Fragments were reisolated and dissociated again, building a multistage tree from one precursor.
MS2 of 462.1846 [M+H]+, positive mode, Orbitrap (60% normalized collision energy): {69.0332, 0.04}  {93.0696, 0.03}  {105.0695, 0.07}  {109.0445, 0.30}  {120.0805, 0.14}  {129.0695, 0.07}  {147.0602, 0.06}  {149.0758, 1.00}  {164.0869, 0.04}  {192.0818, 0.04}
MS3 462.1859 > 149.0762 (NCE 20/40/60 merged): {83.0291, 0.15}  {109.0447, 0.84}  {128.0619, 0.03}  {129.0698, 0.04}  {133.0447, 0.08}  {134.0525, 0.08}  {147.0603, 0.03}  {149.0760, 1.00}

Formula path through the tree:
C23H29FN3O4S+ -(C13H19N3O4S)-> C10H10F+
Q: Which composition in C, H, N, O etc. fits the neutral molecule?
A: C23H28FN3O4S
Q: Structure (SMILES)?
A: O=C(NCc1ccccc1CS(=O)(=O)N1CCOCC1)N1CCCC1c1ccc(F)cc1
